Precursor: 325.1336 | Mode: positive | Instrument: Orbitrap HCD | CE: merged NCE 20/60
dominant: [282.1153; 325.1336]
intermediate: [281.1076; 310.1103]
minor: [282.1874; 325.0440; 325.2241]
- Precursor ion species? [M+H]+
- Proposed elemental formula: C22H16N2O
- Compound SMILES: c1cc(-c2nccc3c2[nH]c2ccc(OC)cc23)c2ccccc2c1
